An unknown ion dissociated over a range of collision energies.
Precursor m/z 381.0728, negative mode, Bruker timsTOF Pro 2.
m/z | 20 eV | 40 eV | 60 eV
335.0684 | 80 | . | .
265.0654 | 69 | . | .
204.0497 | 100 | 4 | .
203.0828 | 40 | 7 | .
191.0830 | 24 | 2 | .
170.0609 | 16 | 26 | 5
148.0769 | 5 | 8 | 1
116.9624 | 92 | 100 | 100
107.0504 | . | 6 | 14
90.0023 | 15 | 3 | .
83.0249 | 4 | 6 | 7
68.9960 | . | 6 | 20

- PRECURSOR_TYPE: [M+HCOO]-
- Major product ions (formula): 335.0684 C13H14F3N2O3S-, 265.0654 C12H13N2O3S-, 203.0828 C11H11N2O2-, 191.0830 C10H11N2O2-, 170.0609 C11H8NO-, 116.9624 CF3OS-, 107.0504 C7H7O-, 90.0023 C2H4NOS-
- Determine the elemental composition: C13H15F3N2O3S
- Canonical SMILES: O=C(NCCS(=O)C(F)(F)F)NC1COc2ccccc2C1
- Library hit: 1-(3,4-dihydro-2H-1-benzopyran-3-yl)-3-(2-trifluoromethanesulfinylethyl)urea
